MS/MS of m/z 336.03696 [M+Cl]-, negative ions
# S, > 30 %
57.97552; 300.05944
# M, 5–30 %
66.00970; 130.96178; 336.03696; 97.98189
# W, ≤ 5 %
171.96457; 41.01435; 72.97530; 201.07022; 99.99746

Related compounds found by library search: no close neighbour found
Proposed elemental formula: C10H15N5O2S2
Product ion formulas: 300.05944 C10H14N5O2S2-; 171.96457 C4H2N3OS2-; 130.96178 C2HN3S2-; 97.98189 C2N3S-; 57.97552 CNS-
Name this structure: 1-{[(5-amino-1,3,4-thiadiazol-2-yl)sulfanyl]acetyl}piperidine-4-carboxamide
Predicted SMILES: NC(=O)C1CCN(C(=O)CSc2nnc(N)s2)CC1
Instrument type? Orbitrap ID-X, MSn scans merged into one pseudo-MS2
Energy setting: merged NCE 15/20/40/60
